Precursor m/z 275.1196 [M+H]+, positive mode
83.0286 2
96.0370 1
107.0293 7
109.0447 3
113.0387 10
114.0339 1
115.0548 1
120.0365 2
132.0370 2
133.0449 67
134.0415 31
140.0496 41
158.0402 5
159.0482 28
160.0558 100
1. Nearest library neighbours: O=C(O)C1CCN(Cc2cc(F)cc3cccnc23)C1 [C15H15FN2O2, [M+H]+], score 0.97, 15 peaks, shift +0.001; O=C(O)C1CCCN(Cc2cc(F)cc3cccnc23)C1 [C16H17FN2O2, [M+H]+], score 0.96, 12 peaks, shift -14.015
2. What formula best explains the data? C15H15FN2O2
3. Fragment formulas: 160.0558 C10H7FN+; 159.0482 C10H6FN+; 140.0496 C10H6N+
4. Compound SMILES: O=C(O)C1CCCN1Cc1cc(F)cc2cccnc12
5. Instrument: Bruker timsTOF Pro 2
6. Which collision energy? 60 eV
7. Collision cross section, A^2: 155.3
